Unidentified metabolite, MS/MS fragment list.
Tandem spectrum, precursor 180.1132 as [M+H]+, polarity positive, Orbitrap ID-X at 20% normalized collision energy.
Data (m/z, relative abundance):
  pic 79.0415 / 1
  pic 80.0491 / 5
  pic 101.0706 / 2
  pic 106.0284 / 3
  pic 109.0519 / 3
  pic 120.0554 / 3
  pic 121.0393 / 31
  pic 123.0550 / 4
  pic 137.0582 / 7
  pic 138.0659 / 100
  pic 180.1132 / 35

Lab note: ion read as [M+H]+, so M = 180.1132 - 1.0073 = 179.1059 Da.
Exactly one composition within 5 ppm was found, C9H13N3O, at +0.3 ppm and RDBE 5.
Product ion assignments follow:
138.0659 C6H8N3O+, loss of propene (C3H6)
137.0582 C6H7N3O+, loss of C3H7
123.0550 C6H7N2O+, loss of C3H7N
121.0393 C6H5N2O+, loss of C3H9N
80.0491 C5H6N+, loss of C4H8N2O
What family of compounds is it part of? Pyridines and derivatives / Pyridinecarboxylic acids and derivatives
Our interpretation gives iproniazid (C9H13N3O): CC(C)NNC(=O)c1ccncc1
